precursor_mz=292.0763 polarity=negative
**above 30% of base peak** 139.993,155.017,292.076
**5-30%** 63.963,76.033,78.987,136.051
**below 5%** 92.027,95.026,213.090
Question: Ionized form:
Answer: [M-H]-
Question: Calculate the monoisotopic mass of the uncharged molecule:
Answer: 293.0834
Question: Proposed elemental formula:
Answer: C13H15N3O3S
Question: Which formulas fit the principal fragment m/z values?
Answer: 155.017 C7H7O2S-, 136.051 C6H6N3O-, 78.987 CH3O2S-, 76.033 C6H4-, 63.963 O2S-
Question: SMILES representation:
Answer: Cc1nn(C)cc1NC(=O)c1ccc(S(C)(=O)=O)cc1
Question: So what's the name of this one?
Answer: N-(1,3-dimethyl-1H-pyrazol-4-yl)-4-methanesulfonylbenzamide
Question: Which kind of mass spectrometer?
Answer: Bruker timsTOF Pro 2
Question: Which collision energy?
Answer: 20/40/60 eV combined
Question: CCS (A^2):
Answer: 172.3
